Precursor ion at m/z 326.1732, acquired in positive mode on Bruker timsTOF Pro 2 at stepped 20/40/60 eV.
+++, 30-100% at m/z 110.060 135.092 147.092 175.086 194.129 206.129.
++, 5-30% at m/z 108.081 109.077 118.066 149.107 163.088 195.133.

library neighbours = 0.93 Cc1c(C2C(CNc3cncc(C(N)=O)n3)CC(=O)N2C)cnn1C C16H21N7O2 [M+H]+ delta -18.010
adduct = [M+H]+
candidate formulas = C14H28ClNO5 (+1.0 ppm), C16H19N7O (+2.5 ppm), C18H28ClNS (+8.7 ppm); 33 CHNOPSFCl formulas within 10 ppm
formula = C16H19N7O
fragments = 206.129 C11H16N3O+, 194.129 C10H16N3O+, 175.086 C10H11N2O+, 163.088 C9H11N2O+, 149.107 C9H13N2+, 147.092 C9H11N2+, 135.092 C8H11N2+, 110.060 C6H8NO+
smiles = Cc1c(C2C(CNc3cnc(C#N)cn3)CC(=O)N2C)cnn1C
